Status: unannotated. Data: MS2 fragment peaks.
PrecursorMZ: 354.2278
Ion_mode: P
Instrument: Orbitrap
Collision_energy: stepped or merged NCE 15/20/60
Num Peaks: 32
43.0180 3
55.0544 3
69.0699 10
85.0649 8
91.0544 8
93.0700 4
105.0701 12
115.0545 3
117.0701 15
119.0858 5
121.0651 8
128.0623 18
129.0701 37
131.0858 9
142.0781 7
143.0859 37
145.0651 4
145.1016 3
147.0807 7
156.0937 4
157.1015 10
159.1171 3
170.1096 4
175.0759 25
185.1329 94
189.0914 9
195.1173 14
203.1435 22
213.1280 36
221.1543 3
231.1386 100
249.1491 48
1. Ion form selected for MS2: [M+NH4]+
2. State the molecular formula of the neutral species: C19H28O5
3. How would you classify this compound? Lipids and lipid-like molecules > Prenol lipids > Terpene lactones
4. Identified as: 6-O-Isobutyrylbritannilactone
5. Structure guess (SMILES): C=C1C(=O)OC2CC(C)=C(C(C)CCCO)C(OC(=O)C(C)C)C12
